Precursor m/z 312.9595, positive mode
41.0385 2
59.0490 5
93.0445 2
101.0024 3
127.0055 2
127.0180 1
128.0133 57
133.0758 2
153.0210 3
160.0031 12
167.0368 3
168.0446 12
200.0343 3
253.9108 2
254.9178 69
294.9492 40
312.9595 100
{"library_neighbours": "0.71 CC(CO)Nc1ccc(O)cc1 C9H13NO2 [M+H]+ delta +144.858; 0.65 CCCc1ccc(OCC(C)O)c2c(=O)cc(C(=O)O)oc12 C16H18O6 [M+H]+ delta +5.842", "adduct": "[M+H]+", "formula": "C8H10ClIN2O", "precursor_ion": "C8H11ClIN2O+", "neutral_losses": "H2O (water) to 294.9492", "groups": "alcohol, pyridine, aryl chloride", "smiles": "CC(CO)Nc1cc(I)c(Cl)cn1", "instrument": "Orbitrap ID-X", "collision_energy": "NCE 20/30/45/60 merged"}
